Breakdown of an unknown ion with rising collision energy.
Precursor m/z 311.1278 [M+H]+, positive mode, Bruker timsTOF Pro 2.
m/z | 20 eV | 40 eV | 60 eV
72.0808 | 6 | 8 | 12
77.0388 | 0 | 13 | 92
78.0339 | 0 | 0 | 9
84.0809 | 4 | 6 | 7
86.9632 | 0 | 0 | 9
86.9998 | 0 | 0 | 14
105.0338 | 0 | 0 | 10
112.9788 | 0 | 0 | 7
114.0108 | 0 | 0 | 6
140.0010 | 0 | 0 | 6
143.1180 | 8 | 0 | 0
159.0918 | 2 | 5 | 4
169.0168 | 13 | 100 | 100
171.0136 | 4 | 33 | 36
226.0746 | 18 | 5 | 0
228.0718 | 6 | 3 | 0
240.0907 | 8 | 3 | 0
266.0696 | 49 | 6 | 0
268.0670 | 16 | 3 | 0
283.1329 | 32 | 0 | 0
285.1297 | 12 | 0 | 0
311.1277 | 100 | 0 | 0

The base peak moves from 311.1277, C14H20ClN4O2+, at the lowest energy to 169.0168, C7H6ClN2O+, at the highest.
1. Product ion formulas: 283.1329 C13H20ClN4O+, 266.0696 C12H13ClN3O2+, 226.0746 C10H13ClN3O+, 169.0168 C7H6ClN2O+, 72.0808 C4H10N+
2. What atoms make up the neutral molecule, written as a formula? C14H19ClN4O2
3. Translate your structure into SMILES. CCN1CCCN(C(=O)c2[nH]nc(C3CC3)c2Cl)CC1=O
